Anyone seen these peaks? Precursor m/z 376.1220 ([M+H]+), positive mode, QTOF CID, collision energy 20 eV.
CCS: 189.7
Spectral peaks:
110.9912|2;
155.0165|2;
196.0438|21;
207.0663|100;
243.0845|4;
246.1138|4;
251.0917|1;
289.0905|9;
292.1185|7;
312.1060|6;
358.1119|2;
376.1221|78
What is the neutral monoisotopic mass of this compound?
375.1140
Which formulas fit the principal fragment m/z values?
312.1060 C18H18NO2S+, 292.1185 C15H18NO5+, 246.1138 C14H16NO3+, 207.0663 C11H11O4+, 196.0438 C9H10NO2S+
Q: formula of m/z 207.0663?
C11H11O4+
So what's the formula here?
C19H21NO5S
Ring/double-bond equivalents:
10
Annotated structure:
Cc1cc(C(=O)N2CCOC(c3ccsc3)C2)cc(C)c1OCC(=O)O
